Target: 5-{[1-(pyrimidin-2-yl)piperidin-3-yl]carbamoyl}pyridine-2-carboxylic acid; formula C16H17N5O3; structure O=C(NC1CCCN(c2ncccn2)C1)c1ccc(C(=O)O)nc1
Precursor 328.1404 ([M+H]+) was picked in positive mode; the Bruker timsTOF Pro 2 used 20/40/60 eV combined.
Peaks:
* 78.035,9 <C5H4N+>
* 79.030,9 <C4H3N2+>
* 81.046,2 <C4H5N2+>
* 96.056,3 <C4H6N3+>
* 108.056,32 <C5H6N3+>
* 120.056,3 <C6H6N3+>
* 133.067,3
* 134.072,51 <C7H8N3+>
* 160.087,3 <C9H10N3+>
* 162.103,100 <C9H12N3+>
* 189.103,5 <C11H13N2O+>
* 284.151,35 <C15H18N5O+>
* 328.141,31 <C16H18N5O3+>
Ion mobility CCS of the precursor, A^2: 180.1
